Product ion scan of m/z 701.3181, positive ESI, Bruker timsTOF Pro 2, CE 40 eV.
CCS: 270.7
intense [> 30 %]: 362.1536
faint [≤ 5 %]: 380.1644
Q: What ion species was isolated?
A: [2M+Na]+
Q: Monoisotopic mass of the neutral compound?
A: 339.1646
Q: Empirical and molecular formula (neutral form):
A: C18H23F2NO3
Q: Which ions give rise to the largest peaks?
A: 362.1536 C18H23F2NNaO3+
Q: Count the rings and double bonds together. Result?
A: 7
